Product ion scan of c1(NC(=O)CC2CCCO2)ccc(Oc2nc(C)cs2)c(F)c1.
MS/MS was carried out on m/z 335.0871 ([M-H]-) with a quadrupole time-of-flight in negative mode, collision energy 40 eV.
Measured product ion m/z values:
dominant, 30-100%: [152.0148 [C7H3FNO2-]]
intermediate, 5-30%: [98.0063 [C4H4NS-], 237.0809, 335.0901 [C16H16FN2O3S-]]
minor, 0-5%: [104.0132 [C6H2NO-], 114.0012 [C4H4NOS-], 116.0149, 223.0366 [C10H8FN2OS-]]
Ion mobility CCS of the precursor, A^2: 195.5
